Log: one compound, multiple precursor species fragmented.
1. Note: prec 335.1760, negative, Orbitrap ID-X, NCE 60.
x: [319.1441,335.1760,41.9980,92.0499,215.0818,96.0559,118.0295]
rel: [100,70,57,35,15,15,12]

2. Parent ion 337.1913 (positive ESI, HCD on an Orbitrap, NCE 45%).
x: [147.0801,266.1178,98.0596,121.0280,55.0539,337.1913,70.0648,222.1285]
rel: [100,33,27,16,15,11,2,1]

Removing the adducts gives 336.1833 from 335.1760 as [M-H]-; 336.1840 from 337.1913 as [M+H]+.
Suggest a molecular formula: C21H24N2O2. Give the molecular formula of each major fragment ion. from the [M-H]- precursor, 319.1441 C20H19N2O2-; 215.0818 C12H11N2O2-; 118.0295 C7H4NO-; 92.0499 C6H6N-; 41.9980 CNO-. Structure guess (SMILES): CC(C)c1ccc(C(=O)Nc2ccc(C(=O)N3CCCC3)cc2)cc1.
